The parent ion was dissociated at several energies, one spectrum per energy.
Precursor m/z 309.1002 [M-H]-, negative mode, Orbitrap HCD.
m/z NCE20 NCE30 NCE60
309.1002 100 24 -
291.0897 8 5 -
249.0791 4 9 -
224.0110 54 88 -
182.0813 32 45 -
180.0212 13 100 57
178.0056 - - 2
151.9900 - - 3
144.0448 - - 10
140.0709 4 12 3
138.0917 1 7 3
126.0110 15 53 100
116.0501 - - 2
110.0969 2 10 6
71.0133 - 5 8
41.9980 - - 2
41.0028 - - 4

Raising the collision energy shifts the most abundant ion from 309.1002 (C15H18ClN2O3-) to 126.0110 (C6H5ClN-).
{"fragments": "224.0110 C10H7ClNO3-; 182.0813 C9H12NO3-; 180.0212 C9H7ClNO-; 144.0448 C9H6NO-; 140.0709 C7H10NO2-; 126.0110 C6H5ClN-", "formula": "C15H19ClN2O3", "smiles": "O=C(CC(NC1CCCC1)C(=O)O)Nc1cccc(Cl)c1"}
